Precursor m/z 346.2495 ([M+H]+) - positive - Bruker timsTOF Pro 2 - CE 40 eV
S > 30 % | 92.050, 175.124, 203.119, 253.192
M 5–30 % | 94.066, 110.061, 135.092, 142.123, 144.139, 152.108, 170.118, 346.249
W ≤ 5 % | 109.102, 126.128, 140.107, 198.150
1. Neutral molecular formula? C20H31N3O2
2. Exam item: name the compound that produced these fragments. 2-(1-{1-[(pyridin-3-yl)methyl]piperidine-3-carbonyl}piperidin-4-yl)propan-1-ol
3. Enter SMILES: O=C(C1CCCN(Cc2cccnc2)C1)N1CCC(C(C)CO)CC1
